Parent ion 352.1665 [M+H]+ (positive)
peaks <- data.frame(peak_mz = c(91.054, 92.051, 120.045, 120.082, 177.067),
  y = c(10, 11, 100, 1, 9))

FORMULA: C20H21N3O3
SMILES: O=C(Cc1ccccc1)NCC(=O)Nc1ccc(C(=O)NC2CC2)cc1
NAME: N-cyclopropyl-4-[2-(2-phenylacetamido)acetamido]benzamide
INSTRUMENT: Bruker timsTOF Pro 2
COLLISION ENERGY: 40 eV
CCS: 197.1
